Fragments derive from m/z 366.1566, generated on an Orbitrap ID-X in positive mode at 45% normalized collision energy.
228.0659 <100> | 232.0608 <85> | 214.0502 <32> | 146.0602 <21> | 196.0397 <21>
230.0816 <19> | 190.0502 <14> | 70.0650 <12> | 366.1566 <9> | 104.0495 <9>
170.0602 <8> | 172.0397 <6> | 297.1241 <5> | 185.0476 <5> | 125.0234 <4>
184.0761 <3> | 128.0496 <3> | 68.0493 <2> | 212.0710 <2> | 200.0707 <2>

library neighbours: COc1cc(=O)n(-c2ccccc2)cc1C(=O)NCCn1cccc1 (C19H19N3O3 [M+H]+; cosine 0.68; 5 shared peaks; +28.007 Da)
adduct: [M+H]+
candidate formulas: C12H24F4N3O3P (+0.5 ppm), C19H19N5O3 (+1.5 ppm), C16H20FN5O4 (-1.7 ppm); 36 CHNOPSFCl formulas within 5 ppm
formula: C19H19N5O3
fragments: 230.0816 C13H12NO3+, 228.0659 C13H10NO3+, 214.0502 C12H8NO3+, 196.0397 C12H6NO2+, 190.0502 C10H8NO3+
groups: amide, methoxy, benzene ring, pyridine, pyrrolidine
smiles: COc1cc(=O)n(-c2ccccc2)cc1C(=O)N1CCC(n2nccn2)C1
